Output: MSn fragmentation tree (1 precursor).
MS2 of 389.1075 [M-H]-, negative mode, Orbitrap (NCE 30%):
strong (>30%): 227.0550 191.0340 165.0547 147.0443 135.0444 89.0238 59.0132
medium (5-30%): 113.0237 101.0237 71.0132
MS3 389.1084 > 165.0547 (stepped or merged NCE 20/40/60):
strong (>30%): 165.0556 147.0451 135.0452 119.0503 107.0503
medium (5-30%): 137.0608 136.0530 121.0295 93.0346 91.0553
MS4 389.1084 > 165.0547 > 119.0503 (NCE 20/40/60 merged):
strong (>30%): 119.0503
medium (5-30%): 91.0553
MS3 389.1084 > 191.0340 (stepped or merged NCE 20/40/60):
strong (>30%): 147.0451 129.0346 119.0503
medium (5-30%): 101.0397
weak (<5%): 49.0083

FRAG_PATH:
C16H21O11- -(C7H12O8)-> C9H9O3- -(CH2O2)-> C8H7O-
C16H21O11- -(C6H14O7)-> C10H7O4-
{"formula": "C16H22O11", "class": "Prenol lipids", "smiles": "O1C=C(C(=O)O)C2C=CC(O)(CO)C2C1OC1OC(CO)C(O)C(O)C1O", "name": "Monotropein", "reported_from": "Pyrola elliptica, Galium mollugo, Pyrola japonica and 17 more"}
